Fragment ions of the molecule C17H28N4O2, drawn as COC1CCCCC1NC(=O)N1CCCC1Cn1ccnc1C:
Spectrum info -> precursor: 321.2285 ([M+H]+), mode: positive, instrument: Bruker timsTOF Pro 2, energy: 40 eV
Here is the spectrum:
mz:207.150 ab:100
mz:127.087 ab:84
mz:239.176 ab:56
mz:84.082 ab:29
mz:81.071 ab:26
mz:139.087 ab:13
mz:113.097 ab:6
mz:79.055 ab:4
mz:165.103 ab:4
